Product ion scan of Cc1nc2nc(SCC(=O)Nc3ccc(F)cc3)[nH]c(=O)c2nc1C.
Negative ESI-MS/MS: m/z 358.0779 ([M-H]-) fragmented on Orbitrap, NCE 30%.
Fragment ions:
S, 30-100%: m/z 284.095
M, 5-30%: m/z 221.050 [C9H9N4OS-]; 207.034 [C8H7N4OS-]
W, 0-5%: m/z 247.029 [C10H7N4O2S-]; 135.036
